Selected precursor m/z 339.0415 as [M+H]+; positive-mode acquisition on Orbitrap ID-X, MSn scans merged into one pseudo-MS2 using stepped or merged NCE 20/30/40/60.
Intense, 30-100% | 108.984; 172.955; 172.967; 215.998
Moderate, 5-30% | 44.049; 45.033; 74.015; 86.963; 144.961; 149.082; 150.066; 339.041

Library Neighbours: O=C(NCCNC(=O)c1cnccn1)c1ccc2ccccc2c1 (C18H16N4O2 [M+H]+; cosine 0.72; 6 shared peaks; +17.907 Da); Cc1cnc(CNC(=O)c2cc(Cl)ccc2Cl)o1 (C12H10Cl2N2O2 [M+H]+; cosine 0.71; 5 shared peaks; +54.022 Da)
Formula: C14H12Cl2N4O2
Fragments: 215.998 C9H8Cl2NO+, 172.955 C7H3Cl2O+, 150.066 C7H8N3O+, 149.082 C7H9N4+, 144.961 C6H3Cl2+, 108.984 C6H2Cl+, 74.015 C6H2+, 44.049 C2H6N+
Groups: amide, benzene ring, aryl chloride
Smiles: O=C(NCCNC(=O)c1ccc(Cl)cc1Cl)c1cnccn1
